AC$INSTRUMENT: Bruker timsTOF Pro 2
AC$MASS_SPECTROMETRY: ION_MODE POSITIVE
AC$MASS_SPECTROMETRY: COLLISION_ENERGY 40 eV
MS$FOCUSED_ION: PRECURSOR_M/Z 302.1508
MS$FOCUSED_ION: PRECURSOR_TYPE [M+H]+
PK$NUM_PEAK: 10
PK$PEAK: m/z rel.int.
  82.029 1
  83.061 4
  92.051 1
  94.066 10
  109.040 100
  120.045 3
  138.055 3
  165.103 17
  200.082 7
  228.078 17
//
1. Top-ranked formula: C16H19N3O3
2. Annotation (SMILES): Cc1c(C(=O)Nc2cccc(C(=O)O)c2)cnn1CC(C)C
